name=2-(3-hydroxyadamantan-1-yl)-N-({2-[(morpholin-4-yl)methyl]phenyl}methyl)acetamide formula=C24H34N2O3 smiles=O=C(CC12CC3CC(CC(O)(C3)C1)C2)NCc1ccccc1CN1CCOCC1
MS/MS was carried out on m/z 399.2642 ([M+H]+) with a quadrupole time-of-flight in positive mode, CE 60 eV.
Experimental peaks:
m_z = { 77.0395, 79.0551, 81.0708, 91.0552, 93.0707, 95.0500, 105.0709, 107.0861, 109.0654, 118.0656, 120.0815, 133.1019, 147.1175, 151.1124, 165.1286, 190.1231 };
rel_int = { 0.07, 0.02, 0.02, 0.11, 0.37, 0.12, 0.28, 0.11, 0.04, 0.02, 1.00, 0.07, 0.02, 0.38, 0.03, 0.07 };
